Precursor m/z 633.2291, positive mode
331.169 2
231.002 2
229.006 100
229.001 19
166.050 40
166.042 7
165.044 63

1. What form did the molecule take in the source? [2M+Na]+
2. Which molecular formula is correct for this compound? C15H19N3O2S
3. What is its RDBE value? 8
4. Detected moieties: aniline nitrogen, sulfonamide, benzene ring, pyridine
5. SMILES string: c12cccnc1c(NS(=O)(=O)N1CCCCCC1)ccc2
6. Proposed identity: N-(quinolin-8-yl)azepane-1-sulfonamide
7. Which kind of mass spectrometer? Bruker timsTOF Pro 2
8. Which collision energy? 60 eV
9. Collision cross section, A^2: 247.7
